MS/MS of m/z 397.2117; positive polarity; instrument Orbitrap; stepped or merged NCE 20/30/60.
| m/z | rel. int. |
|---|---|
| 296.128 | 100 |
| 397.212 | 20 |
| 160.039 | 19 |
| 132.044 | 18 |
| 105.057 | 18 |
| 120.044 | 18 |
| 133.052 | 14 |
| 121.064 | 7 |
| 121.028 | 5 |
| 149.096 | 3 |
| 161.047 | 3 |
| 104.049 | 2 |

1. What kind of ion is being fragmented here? [M+H]+
2. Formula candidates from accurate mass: C23H28N2O4 (-1.2 ppm), C15H30ClFN6O3 (-1.9 ppm), C19H35F2O2PS (-4.8 ppm); 38 CHNOPSFCl formulas within 5 ppm
3. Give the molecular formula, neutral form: C23H28N2O4
4. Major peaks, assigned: 296.128 C18H18NO3+, 160.039 C9H6NO2+, 133.052 C8H7NO+, 132.044 C8H6NO+, 121.064 C8H9O+, 120.044 C7H6NO+, 105.057 C7H7N+
5. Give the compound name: 4-{[(2-isopropylphenoxy)acetyl]amino}-N-(tetrahydro-2-furanylmethyl)benzamide
6. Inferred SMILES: CC(C)c1ccccc1OCC(=O)Nc1ccc(C(=O)NCC2CCCO2)cc1
